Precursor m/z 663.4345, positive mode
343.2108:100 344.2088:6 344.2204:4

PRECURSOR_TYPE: [2M+Na]+
Neutral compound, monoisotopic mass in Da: 320.2212
Which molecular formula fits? C17H28N4O2
Which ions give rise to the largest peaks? 343.2108 C17H28N4NaO2+
Instrument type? Bruker timsTOF Pro 2
Which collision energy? 20 eV
Collision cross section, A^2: 259.1
